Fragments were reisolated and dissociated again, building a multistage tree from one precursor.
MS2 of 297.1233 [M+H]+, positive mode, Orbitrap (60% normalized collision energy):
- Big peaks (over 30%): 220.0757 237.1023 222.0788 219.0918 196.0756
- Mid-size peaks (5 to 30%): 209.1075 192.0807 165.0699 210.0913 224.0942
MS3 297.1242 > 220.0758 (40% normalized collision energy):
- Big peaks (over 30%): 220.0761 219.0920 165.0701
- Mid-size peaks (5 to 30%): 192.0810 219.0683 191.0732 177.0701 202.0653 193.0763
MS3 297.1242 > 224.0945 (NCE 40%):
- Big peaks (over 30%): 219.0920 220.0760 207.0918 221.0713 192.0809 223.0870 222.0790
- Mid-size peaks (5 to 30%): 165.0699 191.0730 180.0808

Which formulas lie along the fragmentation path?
C17H17N2O3+ -(C2H7NO2)-> C15H10NO+
C17H17N2O3+ -(C3H5O2)-> C14H12N2O+
formula: C17H16N2O3
smiles: O=C(O)CCc1c(C)c[nH]c1C=C1C(=O)Nc2ccccc21
